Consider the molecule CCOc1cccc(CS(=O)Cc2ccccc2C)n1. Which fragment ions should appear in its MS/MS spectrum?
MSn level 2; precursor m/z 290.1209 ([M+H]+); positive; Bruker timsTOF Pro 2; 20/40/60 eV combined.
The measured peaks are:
peak,Product m/z,rel_int,ion
1,77.0392,5,C6H5+
2,79.0547,4,C6H7+
3,91.0421,35,C6H5N+
4,105.0704,29,C8H9+
5,109.0528,82,C6H7NO+
6,137.0842,100,C8H11NO+
7,185.0511,4,C8H11NO2S+
8,290.1218,3,C16H20NO2S+
